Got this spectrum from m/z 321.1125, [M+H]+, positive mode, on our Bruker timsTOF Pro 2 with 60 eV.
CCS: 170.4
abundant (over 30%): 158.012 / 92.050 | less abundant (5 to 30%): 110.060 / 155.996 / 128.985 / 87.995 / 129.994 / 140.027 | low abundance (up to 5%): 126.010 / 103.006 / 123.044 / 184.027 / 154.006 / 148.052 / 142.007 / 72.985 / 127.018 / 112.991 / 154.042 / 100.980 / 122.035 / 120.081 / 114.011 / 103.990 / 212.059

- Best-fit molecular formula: C15H17ClN4O2
- Which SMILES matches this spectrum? Cc1cccc(OC2CCN(c3cn[nH]c(=O)c3Cl)CC2)n1
